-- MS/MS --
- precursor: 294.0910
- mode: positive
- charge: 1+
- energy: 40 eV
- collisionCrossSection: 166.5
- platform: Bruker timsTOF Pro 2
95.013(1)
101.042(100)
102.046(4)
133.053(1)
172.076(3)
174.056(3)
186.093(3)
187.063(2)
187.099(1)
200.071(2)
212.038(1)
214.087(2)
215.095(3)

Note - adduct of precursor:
[M+H]+
Neutral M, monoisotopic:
293.0834
Candidate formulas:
C13H15N3O3S (+1.1 ppm), C18H12FNO2 (-5.1 ppm), C6H18ClFN5O3P (+5.9 ppm); 44 CHNOPSFCl formulas within 10 ppm
Elemental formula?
C13H15N3O3S
Fragment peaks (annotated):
101.042 C5H9S+
Equivalents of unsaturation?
8
Substructure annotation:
amide; thioether; furan
Structural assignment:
O=C(NCc1noc(-c2ccco2)n1)C1CCCSC1
